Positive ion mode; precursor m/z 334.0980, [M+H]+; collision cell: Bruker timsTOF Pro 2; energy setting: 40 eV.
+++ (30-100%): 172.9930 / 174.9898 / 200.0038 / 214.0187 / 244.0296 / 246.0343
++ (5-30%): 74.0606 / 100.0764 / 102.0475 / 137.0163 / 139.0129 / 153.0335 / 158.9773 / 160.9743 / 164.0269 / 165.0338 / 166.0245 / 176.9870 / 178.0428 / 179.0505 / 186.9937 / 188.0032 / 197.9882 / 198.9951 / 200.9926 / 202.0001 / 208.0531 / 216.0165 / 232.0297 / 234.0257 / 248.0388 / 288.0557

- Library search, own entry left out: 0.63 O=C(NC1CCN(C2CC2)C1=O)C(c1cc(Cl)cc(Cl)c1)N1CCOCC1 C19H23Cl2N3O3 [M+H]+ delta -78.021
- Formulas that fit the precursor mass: C12H20N3O4PS (-1.5 ppm), C15H21Cl2NO3 (+2.6 ppm), C10H20FNO8S (+4.1 ppm), C18H17ClFNO2 (-7.4 ppm); 72 CHNOPSFCl formulas within 10 ppm
- State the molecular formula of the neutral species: C15H21Cl2NO3
- What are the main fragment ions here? 244.0296 C11H12Cl2NO+; 200.0038 C9H8Cl2N+; 172.9930 C8H7Cl2+
- Which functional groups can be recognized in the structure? alcohol, tertiary amine, benzene ring, morpholine, aryl chloride
- Identify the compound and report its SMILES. CCOCC(O)CN1CCOC(c2ccc(Cl)c(Cl)c2)C1
- Which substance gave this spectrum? 1-[2-(3,4-dichlorophenyl)morpholin-4-yl]-3-ethoxypropan-2-ol
